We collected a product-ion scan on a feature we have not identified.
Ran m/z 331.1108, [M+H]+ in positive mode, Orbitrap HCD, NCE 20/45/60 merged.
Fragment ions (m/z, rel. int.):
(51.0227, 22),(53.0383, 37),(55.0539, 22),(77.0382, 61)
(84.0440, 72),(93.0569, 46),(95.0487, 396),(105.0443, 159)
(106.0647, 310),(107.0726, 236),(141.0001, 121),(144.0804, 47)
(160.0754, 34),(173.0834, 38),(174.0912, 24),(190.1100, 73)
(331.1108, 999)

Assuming [M+H]+, what neutral mass results? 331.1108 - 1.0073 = 330.1035 Da.
Formula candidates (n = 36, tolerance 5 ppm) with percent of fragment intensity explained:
C17H18N2O3S -0.9 ppm, 100%
C12H19ClN6OS +1.7 ppm, 100%
C11H19N6O2PS +2.2 ppm, 100%
C10H15FN8O2S +3.8 ppm, 100%
Rather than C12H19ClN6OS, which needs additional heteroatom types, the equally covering C17H18N2O3S is selected (-0.9 ppm, RDBE 10).
Going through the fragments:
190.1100 C11H14N2O+, loss of C6H5O2S
144.0804 C10H10N+, loss of C7H9NO3S
141.0001 C6H5O2S+, loss of C11H14N2O
107.0726 C7H9N+, loss of C10H10NO3S
106.0647 C7H8N+, loss of C10H11NO3S
84.0440 C4H6NO+, loss of C13H13NO2S
77.0382 C6H5+, loss of C11H14N2O3S; phenyl
Substructure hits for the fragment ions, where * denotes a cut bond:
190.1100 *NCC1CC(=O)N(c2ccccc2)C1
141.0001 *S(=O)(=O)c1ccccc1
107.0726 *CN(*)c1ccccc1
106.0647 *CN(*)c1ccccc1
The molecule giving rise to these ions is O=C1CC(CNS(=O)(=O)c2ccccc2)CN1c1ccccc1 (C17H18N2O3S).
A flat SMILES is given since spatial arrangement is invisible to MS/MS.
